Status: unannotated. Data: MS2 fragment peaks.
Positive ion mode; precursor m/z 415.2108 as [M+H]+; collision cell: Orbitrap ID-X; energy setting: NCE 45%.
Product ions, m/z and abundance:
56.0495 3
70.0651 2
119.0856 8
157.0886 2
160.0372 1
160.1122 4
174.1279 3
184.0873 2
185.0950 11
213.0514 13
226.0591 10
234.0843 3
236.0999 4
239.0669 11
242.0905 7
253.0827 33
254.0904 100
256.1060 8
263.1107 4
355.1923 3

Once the [M+H]+ adduct is accounted for, M = 415.2108 - 1.0073 = 414.2035 Da.
The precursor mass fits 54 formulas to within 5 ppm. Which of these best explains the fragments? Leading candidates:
C18H31FN6S2 -0.1 ppm, 98%
C18H31N4O5P +0.8 ppm, 95%
C23H25F3N4 +0.9 ppm, 99%
C18H23FN10O -1.2 ppm, 100%
C17H27FN6O5 +2.0 ppm, 99%
Result: C23H25F3N4 (+0.9 ppm, RDBE 12). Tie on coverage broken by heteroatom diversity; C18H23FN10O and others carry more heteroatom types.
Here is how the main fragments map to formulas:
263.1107 C13H13F2N4+, loss of C10H13F
256.1060 C12H13F3N3+, loss of C11H13N
254.0904 C12H11F3N3+, loss of C11H15N
242.0905 C11H11F3N3+, loss of C12H15N
236.0999 C12H12F2N3+, loss of C11H14FN
226.0591 C10H7F3N3+, loss of C13H19N
185.0950 C11H11N3+, loss of C12H15F3N
160.1122 C11H14N+, loss of C12H12F3N3
119.0856 C9H11+, loss of C14H15F3N4
Output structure FC(F)(F)c1c(CN2CCC(c3ccccc3)CC2)ccn2c(CC3CC3)nnc12, formula C23H25F3N4.
